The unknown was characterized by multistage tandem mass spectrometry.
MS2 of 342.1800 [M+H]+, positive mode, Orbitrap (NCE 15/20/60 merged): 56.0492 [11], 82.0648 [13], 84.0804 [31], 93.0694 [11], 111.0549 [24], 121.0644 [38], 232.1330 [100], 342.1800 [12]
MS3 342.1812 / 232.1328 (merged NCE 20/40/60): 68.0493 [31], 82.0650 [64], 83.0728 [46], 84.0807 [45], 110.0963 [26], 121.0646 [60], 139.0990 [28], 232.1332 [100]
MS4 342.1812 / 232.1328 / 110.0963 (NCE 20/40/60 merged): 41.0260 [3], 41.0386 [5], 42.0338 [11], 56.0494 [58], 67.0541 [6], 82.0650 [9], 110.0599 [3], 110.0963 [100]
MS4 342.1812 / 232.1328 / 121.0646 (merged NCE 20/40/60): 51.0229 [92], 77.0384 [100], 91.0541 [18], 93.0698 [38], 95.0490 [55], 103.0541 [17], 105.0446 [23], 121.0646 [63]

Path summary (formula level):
C19H24N3O3+, minus C5H6N2O gives C14H18NO2+, minus C7H6O2 gives C7H12N+
C19H24N3O3+, minus C5H6N2O gives C14H18NO2+, minus C6H9NO gives C8H9O+
FORMULA	C19H23N3O3
SMILES	Cc1cnc(OC2CCN(C(=O)C(C)Oc3ccccc3)CC2)nc1
